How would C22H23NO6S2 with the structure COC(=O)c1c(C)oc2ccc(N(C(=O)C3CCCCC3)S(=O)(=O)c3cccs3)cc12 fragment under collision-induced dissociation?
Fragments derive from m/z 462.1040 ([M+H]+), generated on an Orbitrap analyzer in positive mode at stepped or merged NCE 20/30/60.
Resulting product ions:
+++, over 30%: 55.0542 83.0855 173.0474 205.0736 315.1463 320.0047 | ++, 5 to 30%: 111.0803 145.0524 172.0397 204.0658 226.0325 254.0271 286.0532 298.1437 462.1033 | +, up to 5%: 190.0501 228.0661 288.0690 314.1386 352.0305
